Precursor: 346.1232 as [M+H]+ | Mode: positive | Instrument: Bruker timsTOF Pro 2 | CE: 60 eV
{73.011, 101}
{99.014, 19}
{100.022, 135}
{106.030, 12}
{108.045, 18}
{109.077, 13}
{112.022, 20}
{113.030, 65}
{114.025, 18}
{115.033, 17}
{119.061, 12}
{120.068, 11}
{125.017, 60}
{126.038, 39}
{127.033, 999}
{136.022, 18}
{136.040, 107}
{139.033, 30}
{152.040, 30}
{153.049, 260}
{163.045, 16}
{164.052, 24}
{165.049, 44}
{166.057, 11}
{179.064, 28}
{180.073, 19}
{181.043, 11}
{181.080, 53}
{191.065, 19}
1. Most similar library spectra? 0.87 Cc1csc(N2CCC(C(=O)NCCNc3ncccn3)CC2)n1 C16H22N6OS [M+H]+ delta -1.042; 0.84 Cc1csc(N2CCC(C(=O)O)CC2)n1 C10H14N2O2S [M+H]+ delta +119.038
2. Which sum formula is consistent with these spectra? C17H19N3O3S
3. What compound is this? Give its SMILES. Cc1cnc(N2CCC(C(=O)Nc3ccc4c(c3)OCO4)CC2)s1
4. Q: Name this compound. N-(1,3-dioxaindan-5-yl)-1-(5-methyl-1,3-thiazol-2-yl)piperidine-4-carboxamide
